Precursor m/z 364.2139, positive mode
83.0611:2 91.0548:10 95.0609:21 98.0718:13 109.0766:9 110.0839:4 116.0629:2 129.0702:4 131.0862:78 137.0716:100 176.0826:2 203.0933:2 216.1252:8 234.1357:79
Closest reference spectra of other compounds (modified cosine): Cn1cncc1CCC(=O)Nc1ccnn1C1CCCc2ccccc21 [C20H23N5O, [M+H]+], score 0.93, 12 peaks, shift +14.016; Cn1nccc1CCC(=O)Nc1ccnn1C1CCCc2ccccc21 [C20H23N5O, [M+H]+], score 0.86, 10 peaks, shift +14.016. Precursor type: [M+H]+. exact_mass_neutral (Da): 363.2059. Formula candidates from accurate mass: C15H30ClF4N3 (+0.5 ppm), C21H25N5O (+2.0 ppm), C20H30ClN3O (-3.1 ppm), C17H31ClFN3O2 (-6.2 ppm), C15H30ClN5O3 (+8.0 ppm); 31 CHNOPSFCl formulas within 10 ppm. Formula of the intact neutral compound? C21H25N5O. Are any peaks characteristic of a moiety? 91.0548 = benzyl/tropylium. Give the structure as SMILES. c1(C)cnn(C2CCCc3ccccc32)c1NC(=O)CCc1cncn1C. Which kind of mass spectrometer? Bruker timsTOF Pro 2. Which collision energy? 40 eV. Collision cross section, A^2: 185.4.
